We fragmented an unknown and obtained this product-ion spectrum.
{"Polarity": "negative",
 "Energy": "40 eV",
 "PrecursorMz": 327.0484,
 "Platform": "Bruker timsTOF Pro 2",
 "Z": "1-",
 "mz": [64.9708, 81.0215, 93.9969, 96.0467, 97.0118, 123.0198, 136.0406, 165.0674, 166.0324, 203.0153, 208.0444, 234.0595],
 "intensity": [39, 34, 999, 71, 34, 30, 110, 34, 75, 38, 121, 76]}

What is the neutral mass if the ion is [M-H]-? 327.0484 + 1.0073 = 328.0557 Da.
We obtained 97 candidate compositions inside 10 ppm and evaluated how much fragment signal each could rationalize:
C12H14FN4O2PS -0.7 ppm, 100%
C11H10F2N6O2S +0.8 ppm, 100%
C13H16N2O4S2 +1.6 ppm, 100%
C10H12ClF3N4O3 +2.1 ppm, 98%
Result: C13H16N2O4S2 (+1.6 ppm, RDBE 7). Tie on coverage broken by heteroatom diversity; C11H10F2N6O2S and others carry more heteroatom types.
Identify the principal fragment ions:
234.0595 C12H12NO2S-, loss of CH3NO2S
166.0324 C8H8NOS-, loss of C5H7NO3S
136.0406 C7H6NO2-, loss of C6H9NO2S2
93.9969 CH4NO2S-, loss of C12H11NO2S
64.9708 HO2S-, loss of C13H14N2O2S
Bond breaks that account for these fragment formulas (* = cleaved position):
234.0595 *c1cc(C(=O)NC(C)Cc2ccsc2)co1
166.0324 *C(=O)NC(C)Cc1ccsc1
136.0406 *c1cc(C(=O)NC(*)C)co1
93.9969 *S(=O)(=O)NC
Verdict: CNS(=O)(=O)c1cc(C(=O)NC(C)Cc2ccsc2)co1 (formula C13H16N2O4S2).
